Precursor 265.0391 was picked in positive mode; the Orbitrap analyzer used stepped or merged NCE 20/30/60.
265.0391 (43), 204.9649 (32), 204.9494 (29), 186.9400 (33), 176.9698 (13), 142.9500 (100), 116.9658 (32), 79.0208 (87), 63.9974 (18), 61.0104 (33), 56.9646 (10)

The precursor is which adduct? [M+Na]+. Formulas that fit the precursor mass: C10H8F2N2O3 (-1.7 ppm), C5H9ClF2N6O (+1.8 ppm), C13H7FN2O2 (+3.0 ppm), C11H12FO3P (-3.8 ppm), C12H12ClFO2 (-4.6 ppm); 12 CHNOPSFCl formulas within 5 ppm. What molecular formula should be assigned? C10H8F2N2O3.
